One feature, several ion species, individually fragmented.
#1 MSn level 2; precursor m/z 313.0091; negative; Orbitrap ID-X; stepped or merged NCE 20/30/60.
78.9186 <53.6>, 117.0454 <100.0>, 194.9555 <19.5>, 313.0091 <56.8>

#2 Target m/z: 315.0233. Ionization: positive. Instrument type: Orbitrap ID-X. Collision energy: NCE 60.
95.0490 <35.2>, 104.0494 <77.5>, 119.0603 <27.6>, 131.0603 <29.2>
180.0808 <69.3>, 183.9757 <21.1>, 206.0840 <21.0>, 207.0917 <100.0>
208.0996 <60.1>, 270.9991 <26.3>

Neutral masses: 314.0164 from 313.0091 as [M-H]-; 314.0160 from 315.0233 as [M+H]+.
Anyone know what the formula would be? C14H11BrN4. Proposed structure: Nc1c(-c2ccc(Br)cc2)nnn1-c1ccccc1.
